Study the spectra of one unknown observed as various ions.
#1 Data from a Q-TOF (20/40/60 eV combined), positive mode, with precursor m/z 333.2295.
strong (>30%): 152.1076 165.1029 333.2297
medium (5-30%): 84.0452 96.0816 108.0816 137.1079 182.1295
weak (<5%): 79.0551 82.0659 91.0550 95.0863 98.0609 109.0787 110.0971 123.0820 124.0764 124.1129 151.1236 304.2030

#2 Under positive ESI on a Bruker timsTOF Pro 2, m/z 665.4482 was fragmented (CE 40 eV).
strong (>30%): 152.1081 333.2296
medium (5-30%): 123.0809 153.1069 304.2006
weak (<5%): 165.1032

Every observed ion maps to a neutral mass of 332.2222 from 333.2295 as [M+H]+, 332.2205 from 665.4482 as [2M+H]+.
1. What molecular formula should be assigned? C18H28N4O2
2. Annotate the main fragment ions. from the [M+H]+ precursor, 182.1295 C9H16N3O+; 165.1029 C9H13N2O+; 152.1076 C9H14NO+; 137.1079 C8H13N2+; 108.0816 C7H10N+
3. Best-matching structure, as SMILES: CCc1n[nH]c(=O)c(CNC(=O)C2CC2C2CCNCC2)c1CC
4. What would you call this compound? (1R,2S)-N-[(5,6-diethyl-3-oxo-2,3-dihydropyridazin-4-yl)methyl]-2-(piperidin-4-yl)cyclopropane-1-carboxamide
